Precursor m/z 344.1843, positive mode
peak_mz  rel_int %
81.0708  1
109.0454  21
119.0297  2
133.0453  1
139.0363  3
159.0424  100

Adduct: [M+H]+
Formula: C18H24F3NO2
Precursor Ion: C18H25F3NO2+
Smiles: CCC(Cc1ccc(C(F)(F)F)cc1)C(=O)NCC1CCCOC1
Instrument: Bruker timsTOF Pro 2
Collision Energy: 60 eV
Ccs: 176.1
